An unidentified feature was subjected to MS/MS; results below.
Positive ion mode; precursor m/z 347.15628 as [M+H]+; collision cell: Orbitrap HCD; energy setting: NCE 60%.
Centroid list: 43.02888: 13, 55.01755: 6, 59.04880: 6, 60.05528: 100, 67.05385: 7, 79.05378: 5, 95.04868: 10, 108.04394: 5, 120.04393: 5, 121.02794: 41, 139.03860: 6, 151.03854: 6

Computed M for [M+H]+: 347.15628 - 1.0073 = 346.1490
Of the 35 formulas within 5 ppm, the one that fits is C13H22N4O7 (+0.4 ppm, RDBE 5).
Fragments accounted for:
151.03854 C8H7O3+, loss of C5H16N4O4
139.03860 C7H7O3+, loss of C6H16N4O4
121.02794 C7H5O2+, loss of C6H18N4O5
95.04868 C6H7O+, loss of C7H16N4O6
67.05385 C5H7+, loss of C8H16N4O7
60.05528 CH6N3+, loss of C12H17NO7
59.04880 C3H7O+, loss of C10H16N4O6
55.01755 C3H3O+, loss of C10H20N4O6
43.02888 CH3N2+, loss of C12H20N2O7
Product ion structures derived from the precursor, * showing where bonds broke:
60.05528 *N=C(N)N
Spectrum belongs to Laninamivir (C13H22N4O7); structure given as COC(C(O)CO)C1OC(C(=O)O)=CC(N=C(N)N)C1NC(C)=O.
Assign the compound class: Carboxylic acids and derivatives / Carboxylic acid derivatives
